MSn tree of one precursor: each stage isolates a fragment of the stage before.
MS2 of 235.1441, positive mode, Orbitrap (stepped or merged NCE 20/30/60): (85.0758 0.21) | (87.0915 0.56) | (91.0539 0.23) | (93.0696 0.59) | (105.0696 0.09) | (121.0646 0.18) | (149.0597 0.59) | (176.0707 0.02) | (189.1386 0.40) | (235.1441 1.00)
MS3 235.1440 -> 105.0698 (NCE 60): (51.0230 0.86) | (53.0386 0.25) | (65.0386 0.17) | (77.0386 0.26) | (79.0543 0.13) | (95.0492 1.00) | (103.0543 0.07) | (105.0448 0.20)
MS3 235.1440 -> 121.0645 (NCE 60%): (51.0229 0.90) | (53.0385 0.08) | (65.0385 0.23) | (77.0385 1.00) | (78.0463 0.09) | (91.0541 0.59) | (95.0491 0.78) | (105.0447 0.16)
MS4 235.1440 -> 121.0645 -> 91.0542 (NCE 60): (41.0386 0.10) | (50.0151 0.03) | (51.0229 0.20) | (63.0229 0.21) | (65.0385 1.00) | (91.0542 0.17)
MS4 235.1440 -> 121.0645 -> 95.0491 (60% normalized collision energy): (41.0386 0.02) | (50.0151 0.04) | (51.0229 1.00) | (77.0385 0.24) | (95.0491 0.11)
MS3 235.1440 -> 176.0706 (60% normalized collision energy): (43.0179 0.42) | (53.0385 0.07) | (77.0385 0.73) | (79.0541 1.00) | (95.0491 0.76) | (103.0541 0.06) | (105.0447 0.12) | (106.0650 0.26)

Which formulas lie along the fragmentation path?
C13H19N2O2+ -(C5H10N2O2)-> C8H9+
C13H19N2O2+ -(C5H10N2O)-> C8H9O+ -(CH2O)-> C7H7+
C13H19N2O2+ -(C5H10N2O)-> C8H9O+ -(C2H2)-> C6H7O+
C13H19N2O2+ -(C3H9N)-> C10H10NO2+
Adduct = [M+H]+
Formula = C13H18N2O2
Name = 2-(Piperazin-1-yl)-2-(m-tolyl)acetic acid
Smiles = Cc1cccc(C(C(=O)O)N2CCNCC2)c1
